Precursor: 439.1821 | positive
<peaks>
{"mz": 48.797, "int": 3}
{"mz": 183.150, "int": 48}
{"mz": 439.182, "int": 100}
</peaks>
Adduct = [M+H]+
Candidate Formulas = C20H24F6N2O2 (+1.4 ppm), C20H27FN4O4S (+2.6 ppm), C18H30ClF2N4O2P (-3.4 ppm), C17H31ClF4N2O2S (+4.0 ppm), C16H33ClF2N2O5S (-4.2 ppm); 103 CHNOPSFCl formulas within 5 ppm
Formula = C20H27FN4O4S
Precursor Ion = C20H28FN4O4S+
Fragments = 183.150 C10H19N2O+
Smiles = CC1CCCN(CCCNC(=O)c2nc(CCS(=O)(=O)c3ccc(F)cc3)no2)C1
Name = 3-[2-(4-FLUOROBENZENESULFONYL)ETHYL]-N-[3-(3-METHYLPIPERIDIN-1-YL)PROPYL]-1,2,4-OXADIAZOLE-5-CARBOXAMIDE
Instrument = Orbitrap ID-X
Collision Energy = NCE 20%
